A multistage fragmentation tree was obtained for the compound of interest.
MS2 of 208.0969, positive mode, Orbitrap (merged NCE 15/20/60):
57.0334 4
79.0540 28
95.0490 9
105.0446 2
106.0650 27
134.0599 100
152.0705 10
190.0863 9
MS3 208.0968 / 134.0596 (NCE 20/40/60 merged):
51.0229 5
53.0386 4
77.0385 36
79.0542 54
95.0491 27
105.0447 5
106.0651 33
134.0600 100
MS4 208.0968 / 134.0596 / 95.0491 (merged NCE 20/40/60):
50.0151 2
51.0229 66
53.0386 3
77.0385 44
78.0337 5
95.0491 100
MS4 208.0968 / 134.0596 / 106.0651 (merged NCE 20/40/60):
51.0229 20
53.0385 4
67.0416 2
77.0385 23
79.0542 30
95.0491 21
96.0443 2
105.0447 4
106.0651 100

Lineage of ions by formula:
C11H14NO3+, minus C3H6O2 gives C8H8NO+, minus C2HN gives C6H7O+
C11H14NO3+, minus C3H6O2 gives C8H8NO+, minus CO gives C7H8N+
{"adduct": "[M+H]+", "formula": "C11H13NO3", "smiles": "CCC(=O)Nc1c(C)cccc1C(=O)O"}
